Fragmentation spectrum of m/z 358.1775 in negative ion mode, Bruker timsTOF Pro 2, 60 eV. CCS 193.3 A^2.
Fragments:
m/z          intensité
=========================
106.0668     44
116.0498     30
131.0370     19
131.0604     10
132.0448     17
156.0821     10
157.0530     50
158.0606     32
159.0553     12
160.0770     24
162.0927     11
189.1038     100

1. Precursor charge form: [M-H]-
2. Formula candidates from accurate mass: C19H25N3O4 (+0.8 ppm), C13H30ClN3O6 (+6.9 ppm), C16H29N3O4S (-8.6 ppm); 49 CHNOPSFCl formulas within 10 ppm
3. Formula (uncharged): C19H25N3O4
4. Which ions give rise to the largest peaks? 189.1038 C11H13N2O-, 157.0530 C10H7NO-, 106.0668 C7H8N-
5. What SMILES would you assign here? C1(NC(=O)c2ccc(C)c(NC(=O)C3CCC(C(=O)N(C)C)O3)c2)CC1
